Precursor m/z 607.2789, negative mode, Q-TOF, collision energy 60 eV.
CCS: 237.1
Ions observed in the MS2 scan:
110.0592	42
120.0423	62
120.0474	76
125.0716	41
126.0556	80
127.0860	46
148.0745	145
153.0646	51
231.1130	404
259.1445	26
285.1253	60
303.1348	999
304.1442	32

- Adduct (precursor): [2M-H]-
- Calculated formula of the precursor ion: C32H39N4O8-
- Write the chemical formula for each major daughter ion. 303.1348 C16H19N2O4-; 231.1130 C13H15N2O2-; 126.0556 C6H8NO2-
- Formula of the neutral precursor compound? C16H20N2O4
- Which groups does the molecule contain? carboxylic acid; amide; tertiary amine; benzene ring; pyrrolidine
- Structure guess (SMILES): O=C(CN1CCCC1C(=O)O)NC1CCOc2ccccc21
